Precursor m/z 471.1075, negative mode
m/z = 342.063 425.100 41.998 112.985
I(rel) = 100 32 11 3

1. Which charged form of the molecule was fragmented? [M+HCOO]-
2. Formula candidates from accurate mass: C21H19ClN4O4 (-0.4 ppm), C16H16F2N6O6 (-1.5 ppm), C17H25F2O6PS (+3.6 ppm); 135 CHNOPSFCl formulas within 5 ppm
3. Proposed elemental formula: C21H19ClN4O4
4. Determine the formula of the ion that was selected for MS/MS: C22H20ClN4O6-
5. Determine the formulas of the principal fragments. 425.100 C21H18ClN4O4-; 41.998 CNO-
6. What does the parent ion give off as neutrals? CH2O2 (formic acid from the adduct) to 425.100
7. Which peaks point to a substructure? 41.998 = cyanate
8. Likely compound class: Quinoline carboxamides
9. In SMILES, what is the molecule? COc1cc2nccc(Oc3ccc(NC(=O)NC4CC4)c(Cl)c3)c2cc1C(N)=O
10. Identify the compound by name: Lenvatinib
11. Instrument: Orbitrap ID-X, MSn scans merged into one pseudo-MS2
12. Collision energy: merged NCE 15/20/40/60
